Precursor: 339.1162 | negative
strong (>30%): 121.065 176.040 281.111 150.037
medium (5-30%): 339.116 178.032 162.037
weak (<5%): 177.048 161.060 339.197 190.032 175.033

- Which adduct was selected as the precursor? [M-H]-
- Formula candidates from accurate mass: C13H23Cl2FN4O (+0.5 ppm), C10H20N4O9 (+1.3 ppm), C17H22FO4P (-1.5 ppm), C19H20N2O2S (-3.2 ppm); 36 CHNOPSFCl formulas within 5 ppm
- what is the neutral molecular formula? C19H20N2O2S
- Can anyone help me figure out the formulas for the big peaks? 281.111 C17H17N2S-, 178.032 C9H8NOS-, 176.040 C9H8N2S-, 150.037 C8H8NS-, 121.065 C8H9O-
- Candidate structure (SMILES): Cc1cc(C)cc(OCC(=O)Nc2sc3c(c2C#N)CCCC3)c1
- Which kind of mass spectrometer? Orbitrap ID-X
- Energy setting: NCE 45%
